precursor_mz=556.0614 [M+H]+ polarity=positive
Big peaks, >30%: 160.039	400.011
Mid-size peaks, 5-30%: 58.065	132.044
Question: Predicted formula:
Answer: C22H17Cl2F6N3O3
Question: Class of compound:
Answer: Benzene and substituted derivatives / Benzoic acids and derivatives
Question: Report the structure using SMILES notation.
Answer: Cc1cc(C2=NOC(c3cc(Cl)cc(Cl)c3)(C(F)(F)F)C2)ccc1C(=O)NCC(=O)NCC(F)(F)F
Question: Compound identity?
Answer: Fluralaner
Question: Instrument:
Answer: Orbitrap ID-X
Question: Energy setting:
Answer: NCE 15/20/60 merged
